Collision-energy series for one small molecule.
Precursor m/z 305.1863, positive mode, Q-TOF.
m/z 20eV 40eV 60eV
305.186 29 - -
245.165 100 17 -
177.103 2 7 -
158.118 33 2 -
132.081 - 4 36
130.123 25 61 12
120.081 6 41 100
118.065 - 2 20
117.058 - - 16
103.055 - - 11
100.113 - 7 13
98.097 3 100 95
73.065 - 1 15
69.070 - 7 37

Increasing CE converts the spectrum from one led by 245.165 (C15H21N2O+) to one led by 120.081 (C8H10N+).
Adduct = [M+H]+
Fragments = 245.165 C15H21N2O+; 158.118 C8H16NO2+; 132.081 C9H10N+; 130.123 C7H16NO+; 120.081 C8H10N+; 118.065 C8H8N+; 117.058 C8H7N+; 103.055 C8H7+
Formula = C17H24N2O3
Smiles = COC(=O)C(NCC(=O)N1CCc2ccccc21)C(C)(C)C
